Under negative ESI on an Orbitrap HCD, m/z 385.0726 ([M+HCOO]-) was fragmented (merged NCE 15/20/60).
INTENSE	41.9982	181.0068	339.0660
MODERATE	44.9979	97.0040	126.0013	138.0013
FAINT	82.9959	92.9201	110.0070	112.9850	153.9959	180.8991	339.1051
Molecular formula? C15H12N6O2S. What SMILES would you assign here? Cn1nnc2ccc(-c3noc(CNC(=O)c4cccs4)n3)cc21.
